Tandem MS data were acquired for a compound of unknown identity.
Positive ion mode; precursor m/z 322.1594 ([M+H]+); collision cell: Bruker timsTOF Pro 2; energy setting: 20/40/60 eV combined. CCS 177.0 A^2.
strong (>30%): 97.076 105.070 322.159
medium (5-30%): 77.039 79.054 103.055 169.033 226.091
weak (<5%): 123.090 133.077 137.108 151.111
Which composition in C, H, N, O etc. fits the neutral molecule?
C16H23N3O2S
Write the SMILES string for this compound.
Cc1cc(C)n(C(C)CNS(=O)(=O)c2ccc(C)c(C)c2)n1
